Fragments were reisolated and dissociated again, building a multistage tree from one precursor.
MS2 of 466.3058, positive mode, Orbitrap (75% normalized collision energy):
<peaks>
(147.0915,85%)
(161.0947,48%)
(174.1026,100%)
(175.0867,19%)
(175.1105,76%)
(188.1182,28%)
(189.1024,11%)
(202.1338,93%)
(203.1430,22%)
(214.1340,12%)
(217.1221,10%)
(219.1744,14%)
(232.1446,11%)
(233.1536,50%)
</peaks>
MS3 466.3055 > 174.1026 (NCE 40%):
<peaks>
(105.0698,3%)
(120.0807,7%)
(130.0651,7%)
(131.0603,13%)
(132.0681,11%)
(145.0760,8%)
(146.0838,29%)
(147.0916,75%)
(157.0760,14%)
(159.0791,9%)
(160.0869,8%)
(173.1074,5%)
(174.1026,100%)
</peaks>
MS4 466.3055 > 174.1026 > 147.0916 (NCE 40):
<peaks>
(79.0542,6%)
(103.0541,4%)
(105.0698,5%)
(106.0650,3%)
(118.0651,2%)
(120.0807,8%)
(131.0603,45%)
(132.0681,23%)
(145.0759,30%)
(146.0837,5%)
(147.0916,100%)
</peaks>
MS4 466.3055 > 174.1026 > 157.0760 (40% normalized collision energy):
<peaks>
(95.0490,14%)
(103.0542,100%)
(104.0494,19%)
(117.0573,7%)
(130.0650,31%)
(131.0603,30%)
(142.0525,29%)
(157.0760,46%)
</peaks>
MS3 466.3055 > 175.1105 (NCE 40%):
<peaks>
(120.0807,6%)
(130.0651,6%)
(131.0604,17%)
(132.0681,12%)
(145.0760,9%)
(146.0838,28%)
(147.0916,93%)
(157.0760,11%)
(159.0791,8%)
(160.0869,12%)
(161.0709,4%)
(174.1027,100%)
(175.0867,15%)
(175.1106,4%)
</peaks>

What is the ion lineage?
C28H40N3O3+ -(C18H28O3)-> C10H12N3+ -(CHN)-> C9H11N2+
C28H40N3O3+ -(C18H28O3)-> C10H12N3+ -(H3N)-> C10H9N2+
C28H40N3O3+ -(C18H27O3)-> C10H13N3+
The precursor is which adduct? [M+H]+. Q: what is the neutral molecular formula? C28H39N3O3. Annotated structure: Cc1cc2nc(NCCCO)n(CC(=O)c3cc(C(C)(C)C)c(O)c(C(C)(C)C)c3)c2cc1C.
